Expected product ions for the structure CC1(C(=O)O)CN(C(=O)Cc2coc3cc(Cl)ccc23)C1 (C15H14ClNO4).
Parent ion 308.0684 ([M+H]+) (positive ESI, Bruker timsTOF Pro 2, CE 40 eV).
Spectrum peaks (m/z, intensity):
strong | 165.011
medium | 69.034, 70.065, 102.046, 116.071
weak | 84.045, 98.060, 101.039, 137.016
Ion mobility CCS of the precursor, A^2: 172.4
